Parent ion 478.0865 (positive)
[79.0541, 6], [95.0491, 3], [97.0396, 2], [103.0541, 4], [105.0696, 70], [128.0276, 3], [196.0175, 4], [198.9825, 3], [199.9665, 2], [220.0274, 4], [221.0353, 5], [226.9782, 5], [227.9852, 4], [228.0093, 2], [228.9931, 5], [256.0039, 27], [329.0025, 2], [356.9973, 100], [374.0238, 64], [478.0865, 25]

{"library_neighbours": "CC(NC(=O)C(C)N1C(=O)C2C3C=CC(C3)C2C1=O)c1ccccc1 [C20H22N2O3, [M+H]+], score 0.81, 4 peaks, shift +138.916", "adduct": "[M+H]+", "neutral_mass": "477.0793", "formula": "C21H21Cl2N5O2S", "fragments": "374.0238 C13H14Cl2N5O2S+, 356.9973 C13H11Cl2N4O2S+, 196.0175 C7H6N3O2S+, 128.0276 C4H6N3S+, 105.0696 C8H9+, 103.0541 C8H7+, 79.0541 C6H7+", "smiles": "S(CC(=O)NC(C)c1ccccc1)c1nnc(CC(=O)Nc2ccc(Cl)c(Cl)c2)n1C", "instrument": "Orbitrap ID-X", "collision_energy": "NCE 20/30/60 merged"}
